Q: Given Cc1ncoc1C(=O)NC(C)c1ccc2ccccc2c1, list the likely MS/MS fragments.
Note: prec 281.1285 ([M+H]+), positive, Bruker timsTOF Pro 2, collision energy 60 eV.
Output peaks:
above 30% of base peak: 84.045 [C4H6NO+] 115.055 127.055 [C10H7+] 128.062 [C10H8+] 129.069 [C10H9+] 153.070 [C12H9+] 154.077 [C12H10+] 155.086 [C12H11+]
5-30%: 77.039 [C6H5+] 152.063 [C12H8+]
below 5%: 101.039 110.023 [C5H4NO2+]
